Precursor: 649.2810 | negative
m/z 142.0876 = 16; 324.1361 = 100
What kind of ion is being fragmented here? [2M-H]-. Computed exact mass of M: 325.1438. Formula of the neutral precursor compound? C15H20FN3O4. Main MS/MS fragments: 324.1361 C15H19FN3O4-; 142.0876 C7H12NO2-. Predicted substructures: carboxylic acid; methoxy; urea; pyridine; piperidine; aryl fluoride. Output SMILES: COc1ccnc(CNC(=O)N2CCC(C)(C(=O)O)CC2)c1F. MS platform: Bruker timsTOF Pro 2. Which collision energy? 20 eV. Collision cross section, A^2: 231.8.
